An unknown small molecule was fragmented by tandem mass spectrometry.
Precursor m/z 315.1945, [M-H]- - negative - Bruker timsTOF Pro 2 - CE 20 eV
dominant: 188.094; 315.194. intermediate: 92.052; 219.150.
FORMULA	C16H24N6O
SMILES	CCC(C)(CC)NC(=O)NC(C)c1nnnn1-c1ccccc1
